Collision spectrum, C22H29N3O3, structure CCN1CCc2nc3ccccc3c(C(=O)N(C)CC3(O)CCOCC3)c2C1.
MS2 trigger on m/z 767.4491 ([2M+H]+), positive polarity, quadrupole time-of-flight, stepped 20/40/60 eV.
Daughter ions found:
(239.1186 257) "C15H15N2O+"
(339.1701 279) "C20H23N2O3+"
(341.1861 271) "C20H25N2O3+"
(384.2267 999) "C22H30N3O3+"
